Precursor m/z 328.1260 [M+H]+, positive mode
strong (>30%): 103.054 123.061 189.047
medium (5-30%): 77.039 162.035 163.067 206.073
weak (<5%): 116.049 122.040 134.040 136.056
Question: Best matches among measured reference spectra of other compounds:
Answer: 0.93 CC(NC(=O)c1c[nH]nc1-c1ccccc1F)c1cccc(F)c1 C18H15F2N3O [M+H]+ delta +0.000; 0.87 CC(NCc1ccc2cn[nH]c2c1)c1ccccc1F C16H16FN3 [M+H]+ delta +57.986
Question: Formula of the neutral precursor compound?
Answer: C18H15F2N3O
Question: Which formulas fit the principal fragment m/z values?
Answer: 206.073 C10H9FN3O+, 189.047 C10H6FN2O+, 163.067 C9H8FN2+, 123.061 C8H8F+, 103.054 C8H7+, 77.039 C6H5+
Question: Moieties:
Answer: amide, benzene ring, pyrazole, aryl fluoride
Question: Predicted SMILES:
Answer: O=C(NC(CF)c1ccccc1)c1c[nH]nc1-c1ccccc1F
Question: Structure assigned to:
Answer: N-(2-fluoro-1-phenylethyl)-3-(2-fluorophenyl)-1H-pyrazole-4-carboxamide
Question: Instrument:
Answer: Bruker timsTOF Pro 2
Question: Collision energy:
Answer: 40 eV
Question: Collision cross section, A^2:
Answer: 167.0
